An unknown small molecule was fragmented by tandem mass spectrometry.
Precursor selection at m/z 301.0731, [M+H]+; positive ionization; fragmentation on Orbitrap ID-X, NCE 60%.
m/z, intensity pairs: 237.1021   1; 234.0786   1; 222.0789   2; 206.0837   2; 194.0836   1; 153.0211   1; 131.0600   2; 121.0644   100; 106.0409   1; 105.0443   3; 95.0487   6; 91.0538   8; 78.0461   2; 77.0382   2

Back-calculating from [M+H]+, 301.0731 - 1.0073 yields a neutral mass of 300.0658 Da.
Taking C16H13ClN2O2 from the 27 candidates at 5 ppm (-2.4 ppm error, RDBE 11).
Given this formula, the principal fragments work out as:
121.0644 C8H9O+, loss of C8H5ClN2O
95.0487 C6H7O+, loss of C10H7ClN2O
91.0538 C7H7+, loss of C9H7ClN2O2
With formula C16H13ClN2O2, the structure that explains the spectrum is COc1ccc(C(=O)Cn2c(Cl)nc3ccccc32)cc1.
